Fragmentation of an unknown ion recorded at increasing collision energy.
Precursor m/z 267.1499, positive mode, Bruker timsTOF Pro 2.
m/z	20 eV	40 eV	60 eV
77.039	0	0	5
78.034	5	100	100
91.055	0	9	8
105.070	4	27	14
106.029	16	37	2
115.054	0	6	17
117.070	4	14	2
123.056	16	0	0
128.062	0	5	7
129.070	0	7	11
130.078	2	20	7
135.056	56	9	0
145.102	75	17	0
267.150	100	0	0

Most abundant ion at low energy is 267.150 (C17H19N2O+); at high energy it is 78.034 (C5H4N+).
{"adduct": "[M+H]+", "fragments": "145.102 C11H13+; 135.056 C7H7N2O+; 130.078 C10H10+; 129.070 C10H9+; 123.056 C6H7N2O+; 117.070 C9H9+; 115.054 C9H7+; 106.029 C6H4NO+", "formula": "C17H18N2O", "smiles": "Cc1ccccc1C1CCN(C(=O)c2ccccn2)C1"}
